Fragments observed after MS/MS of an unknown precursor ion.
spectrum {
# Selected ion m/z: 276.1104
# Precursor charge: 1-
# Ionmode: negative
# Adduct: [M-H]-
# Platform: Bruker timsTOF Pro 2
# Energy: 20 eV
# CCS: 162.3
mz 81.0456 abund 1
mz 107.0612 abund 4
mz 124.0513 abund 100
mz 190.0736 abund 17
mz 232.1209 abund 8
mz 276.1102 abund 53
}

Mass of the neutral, [M-H]- basis: 276.1104 + 1.0073 = 277.1177 Da
Within 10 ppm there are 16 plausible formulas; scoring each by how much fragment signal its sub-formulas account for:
C12H15N5O3 +0.7 ppm, 100%
C10H20N3O4P -5.3 ppm, 100%
C11H19NO7 +5.5 ppm, 96%
C11H20ClN3O3 -5.9 ppm, 100%
Parsimony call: C12H15N5O3 (+0.7 ppm, RDBE 8) beats C10H20N3O4P, which covers the fragments equally but needs more heteroatom kinds.
Going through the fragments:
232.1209 C11H14N5O-, loss of carbon dioxide (CO2)
190.0736 C8H8N5O-, loss of C4H6O2
124.0513 C5H6N3O-, loss of C7H8N2O2
107.0612 C6H7N2-, loss of C6H7N3O3
Likely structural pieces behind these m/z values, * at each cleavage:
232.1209 *C(C)(C)n1ccc(NC(=O)c2cnn(C)c2)n1
190.0736 *n1ccc(NC(=O)c2cnn(C)c2)n1
124.0513 *NC(=O)c1cnn(C)c1
107.0612 *c1ccn(C(*)(C)C)n1
The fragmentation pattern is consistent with Cn1cc(C(=O)Nc2ccn(C(C)(C)C(=O)O)n2)cn1, formula C12H15N5O3.
